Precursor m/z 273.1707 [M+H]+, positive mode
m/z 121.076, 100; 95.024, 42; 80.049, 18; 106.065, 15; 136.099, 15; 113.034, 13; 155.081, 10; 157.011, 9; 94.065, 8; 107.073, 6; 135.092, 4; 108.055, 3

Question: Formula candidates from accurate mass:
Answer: C15H28S2 (+0.7 ppm), C15H20N4O (-1.1 ppm), C10H20F4N4 (+3.7 ppm), C8H17FN10 (+4.6 ppm); 6 CHNOPSFCl formulas within 5 ppm
Question: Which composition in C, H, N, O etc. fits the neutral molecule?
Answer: C15H20N4O
Question: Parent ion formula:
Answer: C15H21N4O+
Question: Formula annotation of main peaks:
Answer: 121.076 C7H9N2+; 95.024 C4H3N2O+; 80.049 C5H6N+
Question: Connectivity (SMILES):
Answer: CC(c1ccncc1)N(C)C(=O)c1ccn(C(C)C)n1
Question: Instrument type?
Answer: Orbitrap ID-X
Question: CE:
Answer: 60% (normalized)
